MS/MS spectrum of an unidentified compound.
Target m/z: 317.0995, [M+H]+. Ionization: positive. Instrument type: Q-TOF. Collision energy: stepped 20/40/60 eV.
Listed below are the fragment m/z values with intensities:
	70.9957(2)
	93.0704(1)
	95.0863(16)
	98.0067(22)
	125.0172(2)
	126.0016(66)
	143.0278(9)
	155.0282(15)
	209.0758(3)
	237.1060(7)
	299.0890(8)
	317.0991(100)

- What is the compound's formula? C13H20N2O3S2
- Give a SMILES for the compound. Cc1cc(C(=O)N2CCCCC2CCS(C)(=O)=O)ns1
